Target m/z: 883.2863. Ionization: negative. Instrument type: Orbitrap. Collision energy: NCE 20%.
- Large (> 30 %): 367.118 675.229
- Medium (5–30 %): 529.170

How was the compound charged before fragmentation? [M+HCOO]-. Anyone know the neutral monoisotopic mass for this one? 838.2895. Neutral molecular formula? C39H50O20. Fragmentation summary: 675.229 C33H39O15-, 529.170 C27H29O11-, 367.118 C21H19O6-. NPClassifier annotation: Shikimates and Phenylpropanoids; Flavonoids; Flavonols. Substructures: phenol; alcohol; methoxy; glycoside; benzene ring; prenyl. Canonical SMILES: COc1ccc(-c2oc3c(CC=C(C)C)c(OC4OC(CO)C(O)C(O)C4O)cc(O)c3c(=O)c2OC2OC(C)C(O)C(OC3OC(CO)C(O)C(O)C3O)C2O)cc1. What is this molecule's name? Epimedin A1.
